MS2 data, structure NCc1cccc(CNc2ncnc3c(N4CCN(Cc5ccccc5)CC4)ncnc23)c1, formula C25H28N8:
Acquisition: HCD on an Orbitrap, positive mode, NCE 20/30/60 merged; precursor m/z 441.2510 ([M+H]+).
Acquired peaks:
(308.162 m/z, 1000) <C16H18N7+>
(120.080 m/z, 744) <C8H10N+>
(91.054 m/z, 711) <C7H7+>
(291.136 m/z, 325) <C16H15N6+>
(105.070 m/z, 270) <C8H9+>
(441.252 m/z, 185) <C25H29N8+>
(161.107 m/z, 118) <C10H13N2+>
(274.109 m/z, 101) <C16H12N5+>
